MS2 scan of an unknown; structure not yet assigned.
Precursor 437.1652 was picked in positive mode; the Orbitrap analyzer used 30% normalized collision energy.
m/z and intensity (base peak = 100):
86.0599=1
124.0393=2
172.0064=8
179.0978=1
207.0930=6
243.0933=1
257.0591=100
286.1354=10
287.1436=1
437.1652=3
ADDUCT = [M+H]+
PRECURSOR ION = C20H26FN4O4S+
FORMULA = C20H25FN4O4S
GROUPS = amide, aniline nitrogen, sulfonamide, benzene ring, piperazine, morpholine, aryl fluoride
SMILES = Cn1cc(S(=O)(=O)N2CCOCC2)cc1C(=O)N1CCN(c2ccc(F)cc2)CC1
NAME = 4-({5-[4-(4-FLUOROPHENYL)PIPERAZINE-1-CARBONYL]-1-METHYL-1H-PYRROL-3-YL}SULFONYL)MORPHOLINE
